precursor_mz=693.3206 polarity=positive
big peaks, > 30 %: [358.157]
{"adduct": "[2M+Na]+", "neutral_mass": "335.1667", "formula": "C17H25N3O2S", "precursor_ion": "C34H50N6NaO4S2+", "instrument": "Bruker timsTOF Pro 2", "collision_energy": "20 eV", "ccs": "256.6"}
